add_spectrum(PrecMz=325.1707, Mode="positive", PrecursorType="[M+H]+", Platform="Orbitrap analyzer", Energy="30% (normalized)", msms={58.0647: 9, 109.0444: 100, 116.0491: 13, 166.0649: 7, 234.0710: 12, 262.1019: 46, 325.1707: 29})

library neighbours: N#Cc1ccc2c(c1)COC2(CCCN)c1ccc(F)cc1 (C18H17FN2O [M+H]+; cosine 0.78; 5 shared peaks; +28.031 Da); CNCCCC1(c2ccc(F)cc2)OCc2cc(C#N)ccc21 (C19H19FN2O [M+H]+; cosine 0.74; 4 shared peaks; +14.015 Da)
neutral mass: 324.1638
formula: C20H21FN2O
precursor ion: C20H22FN2O+
fragments: 262.1019 C18H13FN+; 116.0491 C8H6N+; 109.0444 C7H6F+
class: Benzene and substituted derivatives / Phenylbutylamines
smiles: CN(C)CCCC1(c2ccc(F)cc2)OCc2cc(C#N)ccc21
name: Escitalopram
